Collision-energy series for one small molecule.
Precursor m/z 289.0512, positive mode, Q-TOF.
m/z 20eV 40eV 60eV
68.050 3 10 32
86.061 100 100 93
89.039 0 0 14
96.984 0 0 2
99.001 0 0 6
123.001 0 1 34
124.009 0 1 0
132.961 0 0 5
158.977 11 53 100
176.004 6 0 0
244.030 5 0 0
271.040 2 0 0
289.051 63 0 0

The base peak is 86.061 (C4H8NO+) when the collision energy is low and 158.977 (C7H5Cl2+) when it is high.
Adduct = [M+H]+
Fragments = 158.977 C7H5Cl2+; 123.001 C7H4Cl+; 89.039 C7H5+; 86.061 C4H8NO+; 68.050 C4H6N+
Formula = C12H14Cl2N2O2
Smiles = O=C(NCc1ccc(Cl)cc1Cl)C1CC(O)CN1
Name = N-[(2,4-dichlorophenyl)methyl]-4-hydroxypyrrolidine-2-carboxamide
